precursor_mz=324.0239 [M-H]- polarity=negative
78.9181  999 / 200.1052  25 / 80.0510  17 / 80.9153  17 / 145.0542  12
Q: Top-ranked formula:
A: C14H16BrNO3
Q: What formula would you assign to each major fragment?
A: 78.9181 Br-
Q: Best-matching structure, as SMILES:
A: Cc1ccc(Br)cc1C(=O)NC(CC1CC1)C(=O)O
Q: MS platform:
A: Bruker timsTOF Pro 2
Q: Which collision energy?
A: 40 eV
Q: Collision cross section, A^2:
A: 237.4
